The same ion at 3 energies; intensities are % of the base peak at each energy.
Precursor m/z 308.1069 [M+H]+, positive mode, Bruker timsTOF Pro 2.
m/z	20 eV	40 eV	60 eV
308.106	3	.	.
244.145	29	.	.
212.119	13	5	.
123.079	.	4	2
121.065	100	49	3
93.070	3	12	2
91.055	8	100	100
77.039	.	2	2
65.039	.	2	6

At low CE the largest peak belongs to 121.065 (C8H9O+); by high CE, 91.055 (C7H7+) is largest.
1. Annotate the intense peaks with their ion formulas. 121.065 C8H9O+; 93.070 C7H9+; 91.055 C7H7+
2. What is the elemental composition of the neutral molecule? C14H17N3O3S
3. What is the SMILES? C1(c2n[nH]c(CS(=O)(=O)Cc3ccccc3OC)n2)CC1
